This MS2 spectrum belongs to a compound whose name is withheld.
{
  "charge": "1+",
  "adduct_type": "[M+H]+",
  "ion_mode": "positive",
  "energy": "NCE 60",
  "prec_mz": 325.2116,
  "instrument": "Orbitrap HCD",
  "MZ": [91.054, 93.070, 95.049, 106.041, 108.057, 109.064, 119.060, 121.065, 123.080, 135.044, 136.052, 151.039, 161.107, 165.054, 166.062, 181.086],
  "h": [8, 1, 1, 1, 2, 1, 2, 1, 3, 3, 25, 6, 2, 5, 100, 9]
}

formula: C17H28N2O4
groups: methoxy; secondary amine; tertiary amine; benzene ring; morpholine
smiles: COc1ccc(CNCCCN2CCOCC2)c(OC)c1OC
name: N-[3-(4-morpholinyl)propyl]-N-(2,3,4-trimethoxybenzyl)amine
